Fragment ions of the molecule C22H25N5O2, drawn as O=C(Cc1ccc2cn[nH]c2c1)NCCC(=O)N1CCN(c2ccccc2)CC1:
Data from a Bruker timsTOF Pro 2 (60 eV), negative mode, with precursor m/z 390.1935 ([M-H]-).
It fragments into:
<peaks>
118.065 : 0.024 = C8H8N-
130.053 : 0.382 = C8H6N2-
131.061 : 1.000 = C8H7N2-
144.056 : 0.025 = C8H6N3-
174.067 : 0.053 = C9H8N3O-
</peaks>
Ion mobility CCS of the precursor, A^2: 192.6
